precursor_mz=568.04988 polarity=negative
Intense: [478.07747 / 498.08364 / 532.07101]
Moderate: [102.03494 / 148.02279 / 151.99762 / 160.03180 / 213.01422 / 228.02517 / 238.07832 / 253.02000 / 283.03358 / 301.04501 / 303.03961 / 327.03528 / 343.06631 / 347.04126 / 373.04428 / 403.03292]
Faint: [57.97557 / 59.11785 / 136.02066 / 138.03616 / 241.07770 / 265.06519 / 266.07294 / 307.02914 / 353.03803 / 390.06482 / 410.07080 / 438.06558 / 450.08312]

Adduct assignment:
[M+Cl]-
What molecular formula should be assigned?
C23H15F8N3OS
Which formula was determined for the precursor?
C23H15ClF8N3OS-
MS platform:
Orbitrap ID-X
CE:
NCE 15/20/60 merged
